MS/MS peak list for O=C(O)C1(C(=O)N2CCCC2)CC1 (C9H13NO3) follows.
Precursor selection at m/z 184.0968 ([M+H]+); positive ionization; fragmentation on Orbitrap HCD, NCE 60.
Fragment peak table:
113.0236 / 6% "C5H5O3+"
98.0602 / 48% "C5H8NO+"
97.0285 / 17% "C5H5O2+"
95.0129 / 35% "C5H3O2+"
85.0286 / 3% "C4H5O2+"
72.0808 / 20% "C4H10N+"
70.0651 / 11% "C4H8N+"
69.0335 / 34% "C4H5O+"
68.9971 / 2% "C3HO2+"
67.0178 / 3% "C4H3O+"
57.0336 / 2% "C3H5O+"
56.0131 / 25% "C2H2NO+"
55.0542 / 100% "C4H7+"
55.0179 / 4% "C3H3O+"
53.0386 / 2% "C4H5+"
53.0022 / 38% "C3HO+"
45.0335 / 10% "C2H5O+"
43.0179 / 23% "C2H3O+"
41.0386 / 23% "C3H5+"
